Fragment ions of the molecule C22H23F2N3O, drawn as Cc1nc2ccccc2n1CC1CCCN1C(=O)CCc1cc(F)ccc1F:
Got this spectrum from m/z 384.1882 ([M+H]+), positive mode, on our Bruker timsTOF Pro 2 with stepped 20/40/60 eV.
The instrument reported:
 Peak m/z         I
-------------------
   84.082     0.209
  121.045     0.036
  127.036     0.052
  141.052     0.100
  252.120     1.000
  384.189     0.393
